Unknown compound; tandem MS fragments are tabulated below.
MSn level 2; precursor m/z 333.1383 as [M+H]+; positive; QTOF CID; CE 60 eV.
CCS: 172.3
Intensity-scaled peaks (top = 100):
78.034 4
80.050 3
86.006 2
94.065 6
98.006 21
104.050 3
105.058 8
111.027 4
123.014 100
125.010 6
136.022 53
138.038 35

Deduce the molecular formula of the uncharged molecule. C16H20N4O2S. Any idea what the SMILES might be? O=C(CCCc1nc(C2CC2)no1)NC(c1nccs1)C1CC1.
